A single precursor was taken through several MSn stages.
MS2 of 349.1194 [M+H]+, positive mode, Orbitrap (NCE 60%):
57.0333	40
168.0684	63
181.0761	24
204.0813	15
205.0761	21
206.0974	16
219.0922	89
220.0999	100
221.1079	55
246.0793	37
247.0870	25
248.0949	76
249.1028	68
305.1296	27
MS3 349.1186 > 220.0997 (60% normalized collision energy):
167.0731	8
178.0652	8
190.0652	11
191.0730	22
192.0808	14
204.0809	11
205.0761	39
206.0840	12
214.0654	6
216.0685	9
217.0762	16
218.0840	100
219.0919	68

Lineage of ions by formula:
C20H17N2O4+ -(C5H5O4)-> C15H12N2+
Formula: C20H16N2O4
Np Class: Alkaloids / Tryptophan alkaloids
Smiles: c12c(cc3n(c1=O)Cc1cc4ccccc4nc1-3)C(O)(CC)C(=O)OC2
Name: camptothecin
